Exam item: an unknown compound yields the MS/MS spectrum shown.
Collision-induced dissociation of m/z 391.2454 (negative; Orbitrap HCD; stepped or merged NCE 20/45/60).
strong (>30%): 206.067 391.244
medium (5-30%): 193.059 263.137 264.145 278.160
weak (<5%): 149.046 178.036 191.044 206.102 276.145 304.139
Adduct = [M-H]-
Neutral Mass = 392.2536
Fragments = 278.160 C13H20N5O2-, 264.145 C12H18N5O2-, 263.137 C12H17N5O2-, 206.067 C8H8N5O2-, 193.059 C7H7N5O2-, 191.044 C7H5N5O2-
Formula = C19H32N6O3
Rdbe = 7
Groups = amide; imidazole; pyrimidine
Smiles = CC(C)CCNC(=O)Cn1c(NCCC(C)C)nc2c1c(=O)n(C)c(=O)n2C
